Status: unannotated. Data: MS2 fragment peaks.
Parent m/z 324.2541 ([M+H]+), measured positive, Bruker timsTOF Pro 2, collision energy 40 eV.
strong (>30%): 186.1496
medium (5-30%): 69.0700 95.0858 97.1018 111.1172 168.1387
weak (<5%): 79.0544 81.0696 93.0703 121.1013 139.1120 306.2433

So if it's [M+H]+, the molecule itself is 324.2541 - 1.0073 = 323.2468 Da.
At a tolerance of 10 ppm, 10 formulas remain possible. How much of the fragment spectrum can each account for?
C19H33NO3 +2.4 ppm, 100%
C17H30FN5 -5.3 ppm, 31%
C13H34N5O2P +5.6 ppm, 73%
C12H30FN7O2 +7.2 ppm, 73%
Best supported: C19H33NO3, mass error +2.4 ppm, RDBE 4.
Fragments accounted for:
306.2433 C19H32NO2+, loss of water (H2O)
186.1496 C10H20NO2+, loss of C9H14O
168.1387 C10H18NO+, loss of C9H16O2
111.1172 C8H15+, loss of C11H19NO3
97.1018 C7H13+, loss of C12H21NO3
95.0858 C7H11+, loss of C12H23NO3
69.0700 C5H9+, loss of C14H25NO3
Proposed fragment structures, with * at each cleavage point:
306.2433 *CC1CCC2(CCOCC2)CN1C(=O)CC1CCCCC1C
186.1496 *N1CC2(CCOCC2)CCC1CO
111.1172 *CC1CCCCC1C
97.1018 *C1CCCCC1C
All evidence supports C19H33NO3 with the connectivity CC1CCCCC1CC(=O)N1CC2(CCOCC2)CCC1CO.
